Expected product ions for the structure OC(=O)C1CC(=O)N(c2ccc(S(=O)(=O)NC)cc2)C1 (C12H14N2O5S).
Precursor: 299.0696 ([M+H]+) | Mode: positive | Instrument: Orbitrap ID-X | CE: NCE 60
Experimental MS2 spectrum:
58.0648 119
61.0103 108
93.9953 83
104.0490 140
105.0570 180
106.0648 999
117.0570 186
120.0443 146
130.0648 160
132.0802 94
158.0597 186
199.0528 142
204.0664 96
